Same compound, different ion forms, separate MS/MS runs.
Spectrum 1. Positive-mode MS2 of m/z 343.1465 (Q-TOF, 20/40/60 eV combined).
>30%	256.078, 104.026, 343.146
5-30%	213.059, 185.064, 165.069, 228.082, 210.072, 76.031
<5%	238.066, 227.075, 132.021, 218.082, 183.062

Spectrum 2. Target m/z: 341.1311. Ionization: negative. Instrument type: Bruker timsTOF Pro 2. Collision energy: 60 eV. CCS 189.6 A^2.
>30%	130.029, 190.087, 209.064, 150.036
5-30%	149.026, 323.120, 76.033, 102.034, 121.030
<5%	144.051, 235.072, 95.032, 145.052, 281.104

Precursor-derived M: 342.1392 from 343.1465 as [M+H]+; 342.1384 from 341.1311 as [M-H]-.
{"formula": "C19H19FN2O3", "fragments": "from the [M+H]+ precursor, 256.078 C15H11FNO2+; 228.082 C14H11FNO+; 213.059 C13H8FNO+; 185.064 C12H8FN+; 104.026 C7H4O+", "smiles": "Cc1c(F)cccc1NC(=O)c1ccc(C(=O)N2CCOCC2)cc1"}
